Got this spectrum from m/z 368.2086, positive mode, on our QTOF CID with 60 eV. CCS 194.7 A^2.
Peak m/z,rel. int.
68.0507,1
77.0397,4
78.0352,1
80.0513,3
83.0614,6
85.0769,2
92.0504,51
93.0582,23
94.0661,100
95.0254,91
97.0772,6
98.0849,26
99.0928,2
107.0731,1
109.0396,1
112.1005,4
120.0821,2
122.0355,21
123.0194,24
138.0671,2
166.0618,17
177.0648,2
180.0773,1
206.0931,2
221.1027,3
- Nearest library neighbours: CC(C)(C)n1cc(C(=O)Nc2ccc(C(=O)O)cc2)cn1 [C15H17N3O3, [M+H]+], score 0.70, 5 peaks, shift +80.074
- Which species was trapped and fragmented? [M+H]+
- Formulas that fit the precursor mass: C20H25N5O2 (+1.4 ppm), C20H33NOS2 (+2.6 ppm), C16H31ClFN3O3 (-6.7 ppm); 35 CHNOPSFCl formulas within 10 ppm
- Formula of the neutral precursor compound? C20H25N5O2
- Which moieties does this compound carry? amide; tertiary amine; pyridine; piperazine
- Propose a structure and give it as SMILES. n1cc(C(=O)N2CCN(Cc3cccnc3)CC2C)ncc1OCC1CC1
